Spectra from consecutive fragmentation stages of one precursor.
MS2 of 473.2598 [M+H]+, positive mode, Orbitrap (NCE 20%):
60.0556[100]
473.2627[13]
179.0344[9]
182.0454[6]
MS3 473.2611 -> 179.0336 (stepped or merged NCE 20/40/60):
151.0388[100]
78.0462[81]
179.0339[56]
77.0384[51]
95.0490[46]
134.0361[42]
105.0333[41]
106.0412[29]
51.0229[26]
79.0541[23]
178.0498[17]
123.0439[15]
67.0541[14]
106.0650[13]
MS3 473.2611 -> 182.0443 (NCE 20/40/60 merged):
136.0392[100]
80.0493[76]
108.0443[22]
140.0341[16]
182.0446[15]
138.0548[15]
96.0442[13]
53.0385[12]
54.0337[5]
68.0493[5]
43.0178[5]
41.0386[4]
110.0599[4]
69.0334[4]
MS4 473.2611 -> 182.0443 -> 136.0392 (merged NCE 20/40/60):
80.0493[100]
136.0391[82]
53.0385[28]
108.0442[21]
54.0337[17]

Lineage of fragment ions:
C21H37N4O8+ -(C13H29N3O4)-> C8H8NO4+ -(CH2O2)-> C7H6NO2+
What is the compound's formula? C21H36N4O8. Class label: Lipids and lipid-like molecules > Fatty Acyls > Fatty acid esters. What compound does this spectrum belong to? Laninamivir octanoate. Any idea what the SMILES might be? CCCCCCCC(=O)OCC(O)C(OC)C1OC(C(=O)O)=CC(N=C(N)N)C1NC(C)=O.
